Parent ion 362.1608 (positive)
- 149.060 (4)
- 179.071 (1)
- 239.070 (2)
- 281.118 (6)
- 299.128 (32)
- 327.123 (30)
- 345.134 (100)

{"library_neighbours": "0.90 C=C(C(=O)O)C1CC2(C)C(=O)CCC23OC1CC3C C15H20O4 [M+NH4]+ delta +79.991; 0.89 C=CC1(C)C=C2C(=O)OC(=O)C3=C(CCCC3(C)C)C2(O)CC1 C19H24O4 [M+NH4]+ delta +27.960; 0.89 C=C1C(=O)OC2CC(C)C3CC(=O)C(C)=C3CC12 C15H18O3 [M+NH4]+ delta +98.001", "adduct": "[M+NH4]+", "candidate_formulas": "C14H23F3O4S (+0.2 ppm), C12H20N6O4S (+0.9 ppm), C19H20O6 (+2.9 ppm); 39 CHNOPSFCl formulas within 5 ppm", "formula": "C19H20O6", "fragments": "345.134 C19H21O6+; 327.123 C19H19O5+; 299.128 C18H19O4+", "class": "Gamma butyrolactones", "smiles": "o1ccc(C2CC3(C(=O)O2)C2CCCC4=C2C(OC4=O)C(O)C3C)c1", "name": "Teucrin A", "main_family": "Lamiaceae", "instrument": "Orbitrap ID-X", "collision_energy": "20% (normalized)"}
